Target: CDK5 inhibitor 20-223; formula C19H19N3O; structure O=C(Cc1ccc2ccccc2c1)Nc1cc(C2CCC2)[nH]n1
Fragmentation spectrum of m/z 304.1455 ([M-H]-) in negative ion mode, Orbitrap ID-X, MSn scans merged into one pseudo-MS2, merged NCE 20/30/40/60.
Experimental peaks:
BIG PEAKS [above 30% of base peak]: 134.036 [C6H4N3O-] 162.067 [C8H8N3O-] | MID-SIZE PEAKS [5-30%]: 41.998 [CNO-] 141.071 [C11H9-] 167.050 [C12H7O-] 304.144 [C19H18N3O-] | SMALL PEAKS [below 5%]: 78.035 [C5H4N-] 108.056 [C5H6N3-]
